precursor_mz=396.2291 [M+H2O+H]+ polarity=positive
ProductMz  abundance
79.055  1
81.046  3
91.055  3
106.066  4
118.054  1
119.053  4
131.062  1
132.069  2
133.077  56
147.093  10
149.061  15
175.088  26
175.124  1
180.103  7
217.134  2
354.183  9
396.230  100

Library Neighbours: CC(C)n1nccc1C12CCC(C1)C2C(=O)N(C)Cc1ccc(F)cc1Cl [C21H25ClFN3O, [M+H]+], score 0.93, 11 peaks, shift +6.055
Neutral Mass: 377.2103
Formula: C23H27N3O2
Precursor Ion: C23H30N3O3+
Diagnostic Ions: 91.055 = benzyl/tropylium
Smiles: NC(=O)C1CCCN1Cc1cccc(NC(=O)c2ccc(C3CCC3)cc2)c1
Instrument: Bruker timsTOF Pro 2
Collision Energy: 20/40/60 eV combined
Ccs: 185.0
